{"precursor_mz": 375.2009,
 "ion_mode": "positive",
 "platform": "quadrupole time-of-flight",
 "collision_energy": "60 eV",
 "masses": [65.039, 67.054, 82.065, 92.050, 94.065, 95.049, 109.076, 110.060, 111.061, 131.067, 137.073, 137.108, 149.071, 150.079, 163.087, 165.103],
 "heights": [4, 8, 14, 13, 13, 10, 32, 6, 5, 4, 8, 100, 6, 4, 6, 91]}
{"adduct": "[M+H]+", "formula": "C17H25F3N4O2", "smiles": "CCc1n[nH]c(=O)c(CNC(=O)NC2CCC(C(F)(F)F)CC2)c1CC"}
